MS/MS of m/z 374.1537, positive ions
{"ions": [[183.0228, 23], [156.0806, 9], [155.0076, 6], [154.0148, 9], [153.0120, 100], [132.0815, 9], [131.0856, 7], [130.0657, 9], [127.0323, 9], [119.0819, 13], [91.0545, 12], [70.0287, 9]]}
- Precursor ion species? [M+H]+
- Write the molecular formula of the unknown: C19H23N3O3S
- Main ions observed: 156.0806 C11H10N+, 153.0120 C6H5N2OS+, 132.0815 C9H10N+, 131.0856 C10H11+, 130.0657 C9H8N+, 127.0323 C5H7N2S+, 91.0545 C7H7+, 70.0287 C3H4NO+
- Deduced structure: O=C(Nc1nc2c(s1)COCC2)N1CCOC(c2ccc(CC)cc2)C1
- Instrument: Bruker timsTOF Pro 2
- CE: 60 eV
- Collision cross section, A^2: 193.9
